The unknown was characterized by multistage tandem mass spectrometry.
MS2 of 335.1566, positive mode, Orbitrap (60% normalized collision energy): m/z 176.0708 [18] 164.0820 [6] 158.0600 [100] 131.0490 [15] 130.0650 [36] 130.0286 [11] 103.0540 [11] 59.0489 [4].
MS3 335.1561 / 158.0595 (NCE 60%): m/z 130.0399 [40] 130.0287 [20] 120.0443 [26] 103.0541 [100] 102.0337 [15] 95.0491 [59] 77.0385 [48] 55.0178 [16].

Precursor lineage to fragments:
C18H21F2N2O2+, minus C8H13F2NO gives C10H8NO+
What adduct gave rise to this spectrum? [M+H]+. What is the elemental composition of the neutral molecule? C18H20F2N2O2. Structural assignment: Cc1c(C(=O)NC2CCC(C(F)F)CC2)[nH]c(=O)c2ccccc12.
